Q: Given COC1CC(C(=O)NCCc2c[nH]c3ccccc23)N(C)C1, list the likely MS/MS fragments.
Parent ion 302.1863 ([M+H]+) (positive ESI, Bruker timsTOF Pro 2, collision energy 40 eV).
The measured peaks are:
#m/z  Rel. Int.
82.0656  1.000
114.0920  0.767
144.0816  0.061
Ion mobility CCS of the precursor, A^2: 168.4
